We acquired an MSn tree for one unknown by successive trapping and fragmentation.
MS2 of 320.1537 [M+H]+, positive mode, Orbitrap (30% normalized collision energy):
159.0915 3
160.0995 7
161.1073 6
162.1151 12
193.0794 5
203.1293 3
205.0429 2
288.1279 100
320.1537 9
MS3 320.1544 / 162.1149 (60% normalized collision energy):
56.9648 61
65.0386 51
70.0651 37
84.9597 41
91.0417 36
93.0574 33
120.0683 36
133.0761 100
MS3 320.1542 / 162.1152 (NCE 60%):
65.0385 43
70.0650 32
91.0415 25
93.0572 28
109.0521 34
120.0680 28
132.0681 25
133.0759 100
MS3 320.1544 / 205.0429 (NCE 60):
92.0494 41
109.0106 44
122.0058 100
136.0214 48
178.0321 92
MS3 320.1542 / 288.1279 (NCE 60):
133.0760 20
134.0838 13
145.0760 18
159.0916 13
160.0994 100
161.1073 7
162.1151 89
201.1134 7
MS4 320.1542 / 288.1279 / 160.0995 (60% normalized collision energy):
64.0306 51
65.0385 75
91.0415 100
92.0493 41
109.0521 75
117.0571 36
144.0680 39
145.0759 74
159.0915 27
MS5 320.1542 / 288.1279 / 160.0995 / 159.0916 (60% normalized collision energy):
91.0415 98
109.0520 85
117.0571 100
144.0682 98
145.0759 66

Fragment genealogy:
C15H22N5OS+, minus C5H8N3OS gives C10H14N2+
C15H22N5OS+, minus C5H8N3OS gives C10H14N2+
C15H22N5OS+, minus CH4O gives C14H18N5S+, minus C4H6N3S gives C10H12N2+, minus H gives C10H11N2+
- Which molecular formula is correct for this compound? C15H21N5OS
- Give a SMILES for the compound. COC(C)c1nsc(NCc2ccnc(N3CCCC3)c2)n1
